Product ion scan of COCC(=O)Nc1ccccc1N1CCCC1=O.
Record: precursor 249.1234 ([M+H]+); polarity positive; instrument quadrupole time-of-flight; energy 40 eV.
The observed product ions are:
[119.0609,100] [C7H7N2+]
[120.0682,66] [C7H8N2+]
[133.0763,45] [C8H9N2+]
[145.0766,18] [C9H9N2+]
[146.0839,26] [C9H10N2+]
[147.0914,17] [C9H11N2+]
[171.0924,19] [C11H11N2+]
[189.1029,21] [C11H13N2O+]
CCS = 151.7
